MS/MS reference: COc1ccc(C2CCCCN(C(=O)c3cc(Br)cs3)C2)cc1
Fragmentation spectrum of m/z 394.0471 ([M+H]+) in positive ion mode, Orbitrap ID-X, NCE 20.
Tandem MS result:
M/Z | rel. int. %
---: | ---:
81.0697 | 19
121.0647 | 93
147.0803 | 5
161.0960 | 4
175.1117 | 3
187.1116 | 4
188.9004 | 59
189.1273 | 25
205.9271 | 7
217.9271 | 27
232.1336 | 3
285.9899 | 54
394.0465 | 100
